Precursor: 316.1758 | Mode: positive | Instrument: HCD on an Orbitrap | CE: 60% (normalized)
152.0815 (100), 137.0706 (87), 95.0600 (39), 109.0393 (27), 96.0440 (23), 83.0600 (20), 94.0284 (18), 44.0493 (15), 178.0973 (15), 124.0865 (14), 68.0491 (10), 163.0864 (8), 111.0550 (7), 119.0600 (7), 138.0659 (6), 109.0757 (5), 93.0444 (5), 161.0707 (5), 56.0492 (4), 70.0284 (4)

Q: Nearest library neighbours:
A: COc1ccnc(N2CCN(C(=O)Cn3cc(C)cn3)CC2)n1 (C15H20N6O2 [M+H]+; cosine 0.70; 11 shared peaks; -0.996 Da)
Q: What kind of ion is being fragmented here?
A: [M+H]+
Q: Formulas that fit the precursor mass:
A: C15H25NO6 (+1.1 ppm), C13H25ClF3N3 (-1.2 ppm), C16H21N5O2 (-3.2 ppm), C9H26N5O5P (+4.3 ppm); 13 CHNOPSFCl formulas within 5 ppm
Q: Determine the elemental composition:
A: C16H21N5O2
Q: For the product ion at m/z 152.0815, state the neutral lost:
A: C9H12N2O
Q: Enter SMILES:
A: CCOc1cccc(N2CCN(c3nccc(OC)n3)CC2)n1
